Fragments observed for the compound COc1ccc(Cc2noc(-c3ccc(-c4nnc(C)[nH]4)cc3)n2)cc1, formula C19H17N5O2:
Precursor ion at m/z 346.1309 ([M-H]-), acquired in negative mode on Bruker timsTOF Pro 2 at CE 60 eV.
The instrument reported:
x = [102.034,113.026,114.035,115.029,127.029,128.038,139.030,140.025,140.037,145.040,156.032,157.064,170.036,182.059,183.067,199.062]
int = [7.6,3.0,3.3,7.4,6.2,16.9,4.1,14.3,6.2,5.5,18.2,20.8,100.0,23.1,10.9,2.8]
